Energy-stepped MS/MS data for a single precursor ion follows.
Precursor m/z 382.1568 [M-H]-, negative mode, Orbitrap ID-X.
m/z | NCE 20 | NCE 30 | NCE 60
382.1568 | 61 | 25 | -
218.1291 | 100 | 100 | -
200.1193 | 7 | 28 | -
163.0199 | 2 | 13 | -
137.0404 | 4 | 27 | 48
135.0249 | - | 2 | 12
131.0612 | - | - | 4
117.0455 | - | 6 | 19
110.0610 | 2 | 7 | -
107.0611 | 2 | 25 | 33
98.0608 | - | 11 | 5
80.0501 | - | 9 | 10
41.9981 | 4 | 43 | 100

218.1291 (C12H16N3O-) dominates at low energy and 41.9981 (CNO-) at high energy.
1. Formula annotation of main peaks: 218.1291 C12H16N3O-, 200.1193 C12H14N3-, 163.0199 C9H4FO2-, 137.0404 C8H6FO-, 135.0249 C8H4FO-, 117.0455 C7H5N2-, 107.0611 C6H7N2-, 98.0608 C5H8NO-
2. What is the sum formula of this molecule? C21H22FN3O3
3. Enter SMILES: NC(=O)C1CCN(c2ccccc2NC(=O)C2Cc3cc(F)ccc3O2)CC1
